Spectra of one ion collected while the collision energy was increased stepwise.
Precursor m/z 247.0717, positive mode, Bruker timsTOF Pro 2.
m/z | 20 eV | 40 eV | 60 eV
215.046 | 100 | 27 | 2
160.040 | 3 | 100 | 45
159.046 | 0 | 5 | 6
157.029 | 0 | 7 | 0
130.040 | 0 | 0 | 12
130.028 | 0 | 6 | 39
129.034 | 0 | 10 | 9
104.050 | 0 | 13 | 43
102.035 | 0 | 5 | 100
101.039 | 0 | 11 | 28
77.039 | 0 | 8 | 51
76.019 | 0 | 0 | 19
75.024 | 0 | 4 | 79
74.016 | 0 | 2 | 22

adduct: [M+H]+
formula: C12H10N2O4
smiles: COC(=O)c1cc(-c2ccc3c(c2)OCO3)[nH]n1
